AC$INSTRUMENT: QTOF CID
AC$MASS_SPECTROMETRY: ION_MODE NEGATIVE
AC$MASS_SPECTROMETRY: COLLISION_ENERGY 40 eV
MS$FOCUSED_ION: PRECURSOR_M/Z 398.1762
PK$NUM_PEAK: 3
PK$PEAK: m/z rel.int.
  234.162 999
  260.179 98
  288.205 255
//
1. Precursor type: [M+HCOO]-
2. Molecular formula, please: C17H27N3O3S
3. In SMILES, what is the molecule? CCN(C)Cc1cccc(CNC(=O)CN2CCS(=O)(=O)CC2)c1
